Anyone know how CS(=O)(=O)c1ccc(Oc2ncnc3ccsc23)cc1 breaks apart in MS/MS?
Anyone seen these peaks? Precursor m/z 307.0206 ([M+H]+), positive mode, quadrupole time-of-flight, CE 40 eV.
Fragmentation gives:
70.9954	2
98.0063	10
124.9931	2
126.0013	48
127.9971	3
153.0123	3
182.0279	4
227.0275	6
228.0359	100
307.0213	11
Collision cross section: 174.7
